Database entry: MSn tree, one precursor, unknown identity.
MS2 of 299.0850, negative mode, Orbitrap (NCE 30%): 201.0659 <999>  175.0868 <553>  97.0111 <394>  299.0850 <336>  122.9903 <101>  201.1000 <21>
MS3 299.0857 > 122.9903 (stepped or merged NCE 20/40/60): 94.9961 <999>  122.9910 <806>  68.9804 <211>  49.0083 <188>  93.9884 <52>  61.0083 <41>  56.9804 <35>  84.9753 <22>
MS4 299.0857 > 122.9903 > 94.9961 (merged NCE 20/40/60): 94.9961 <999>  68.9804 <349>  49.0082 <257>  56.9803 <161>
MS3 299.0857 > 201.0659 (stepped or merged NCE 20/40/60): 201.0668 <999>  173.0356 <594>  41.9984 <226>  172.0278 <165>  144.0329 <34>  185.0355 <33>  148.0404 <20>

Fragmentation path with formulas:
C16H15N2O2S- -(C10H12N2O)-> C6H3OS- -(CO)-> C5H3S-
C16H15N2O2S- -(C5H6S)-> C11H9N2O2-
{"adduct": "[M-H]-", "formula": "C16H16N2O2S", "smiles": "CCN1C(=O)Cc2cc(NC(=O)Cc3cccs3)ccc21"}
